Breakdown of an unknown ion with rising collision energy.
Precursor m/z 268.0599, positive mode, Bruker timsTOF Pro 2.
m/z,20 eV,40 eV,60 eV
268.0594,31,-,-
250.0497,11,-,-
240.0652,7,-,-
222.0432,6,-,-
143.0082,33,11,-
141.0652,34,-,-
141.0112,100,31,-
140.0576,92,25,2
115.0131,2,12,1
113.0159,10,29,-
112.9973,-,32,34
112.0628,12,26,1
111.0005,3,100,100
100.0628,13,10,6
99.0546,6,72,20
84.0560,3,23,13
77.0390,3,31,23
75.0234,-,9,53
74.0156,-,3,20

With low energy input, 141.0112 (C7H6ClO+) is the prominent product ion; with high energy input, 111.0005 (C6H4Cl+) is.
{"adduct": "[M+H]+", "fragments": "250.0497 C10H9ClN5O+, 141.0112 C7H6ClO+, 140.0576 C4H6N5O+, 113.0159 C6H6Cl+, 112.0628 C3H6N5+, 111.0005 C6H4Cl+, 100.0628 C2H6N5+, 77.0390 C6H5+", "formula": "C10H10ClN5O2", "smiles": "N(C(=O)COc1ccc(Cl)cc1)c1nnn(C)n1"}
